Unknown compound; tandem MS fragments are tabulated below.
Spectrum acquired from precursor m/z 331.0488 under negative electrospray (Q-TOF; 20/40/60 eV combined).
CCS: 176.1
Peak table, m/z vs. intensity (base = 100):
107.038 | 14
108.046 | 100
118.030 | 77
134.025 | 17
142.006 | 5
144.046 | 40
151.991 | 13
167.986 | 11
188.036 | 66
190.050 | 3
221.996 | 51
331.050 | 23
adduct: [M-H]-
neutral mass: 332.0564
precursor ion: C16H12ClN2O4-
fragments: 221.996 C10H5ClNO3-, 188.036 C10H6NO3-, 144.046 C9H6NO-, 118.030 C7H4NO-, 108.046 C6H6NO-
formula: C16H13ClN2O4
smiles: O=C(CC1Oc2ccccc2NC1=O)Nc1ccc(O)c(Cl)c1
